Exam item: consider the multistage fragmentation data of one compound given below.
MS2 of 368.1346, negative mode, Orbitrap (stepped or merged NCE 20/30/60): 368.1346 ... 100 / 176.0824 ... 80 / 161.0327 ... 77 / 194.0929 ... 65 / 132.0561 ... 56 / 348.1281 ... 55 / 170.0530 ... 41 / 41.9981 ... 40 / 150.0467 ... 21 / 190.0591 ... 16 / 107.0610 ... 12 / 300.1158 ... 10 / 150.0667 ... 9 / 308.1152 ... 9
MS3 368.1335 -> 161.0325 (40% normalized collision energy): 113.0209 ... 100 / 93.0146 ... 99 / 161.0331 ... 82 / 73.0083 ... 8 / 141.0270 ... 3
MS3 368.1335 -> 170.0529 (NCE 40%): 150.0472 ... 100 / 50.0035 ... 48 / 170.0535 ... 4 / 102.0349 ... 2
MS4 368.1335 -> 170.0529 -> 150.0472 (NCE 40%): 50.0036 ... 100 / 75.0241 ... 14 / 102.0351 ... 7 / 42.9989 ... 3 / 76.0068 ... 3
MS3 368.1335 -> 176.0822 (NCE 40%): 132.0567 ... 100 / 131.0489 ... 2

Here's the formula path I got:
C16H17F3N5O2- -(C10H13N3O2)-> C6H4F3N2-
C16H17F3N5O2- -(C9H11FN2O2)-> C7H6F2N3- -(FH)-> C7H5FN3-
C16H17F3N5O2- -(C7H7F3N2O)-> C9H10N3O-
Adduct	[M-H]-
Formula	C16H18F3N5O2
Smiles	CC1Cc2c(C(=O)N3CCc4[nH]nc(C(F)(F)F)c4C3)n[nH]c2C(C)O1
